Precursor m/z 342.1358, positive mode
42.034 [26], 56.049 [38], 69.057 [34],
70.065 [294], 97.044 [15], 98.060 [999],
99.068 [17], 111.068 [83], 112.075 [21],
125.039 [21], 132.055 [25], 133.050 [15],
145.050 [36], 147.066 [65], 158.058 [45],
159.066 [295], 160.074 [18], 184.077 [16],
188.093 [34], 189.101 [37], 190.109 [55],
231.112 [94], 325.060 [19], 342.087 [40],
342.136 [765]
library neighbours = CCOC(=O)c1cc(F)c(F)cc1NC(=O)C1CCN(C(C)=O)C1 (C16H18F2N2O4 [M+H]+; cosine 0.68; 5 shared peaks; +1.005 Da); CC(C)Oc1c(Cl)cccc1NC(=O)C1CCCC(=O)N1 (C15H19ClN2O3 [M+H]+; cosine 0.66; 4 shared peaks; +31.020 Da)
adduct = [M+H]+
neutral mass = 341.1288
candidate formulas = C17H16FN5O2 (-0.8 ppm), C9H18ClF2N9O (-1.7 ppm), C16H20FNO6 (+3.1 ppm), C14H17F2N5O3 (-4.2 ppm), C12H19N7O3S (+4.4 ppm); 27 CHNOPSFCl formulas within 5 ppm
formula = C17H16FN5O2
precursor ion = C17H17FN5O2+
fragments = 159.066 C8H7N4+; 98.060 C5H8NO+; 70.065 C4H8N+
groups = amide; nitrile; benzene ring; aryl fluoride
smiles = CN(C(=O)COc1ccc(F)cc1)C1CN(c2nccnc2C#N)C1
instrument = Orbitrap ID-X
collision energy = stepped or merged NCE 20/30/60
